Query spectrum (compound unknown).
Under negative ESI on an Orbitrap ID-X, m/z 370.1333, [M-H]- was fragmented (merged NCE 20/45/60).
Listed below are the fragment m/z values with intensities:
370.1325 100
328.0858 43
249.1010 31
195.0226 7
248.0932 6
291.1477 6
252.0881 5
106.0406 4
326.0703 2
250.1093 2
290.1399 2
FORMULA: C18H21N5O2S
SMILES: Cc1ncc(-c2ccnc(Nc3ccc(S(C)(=O)=O)cc3)n2)n1C(C)C
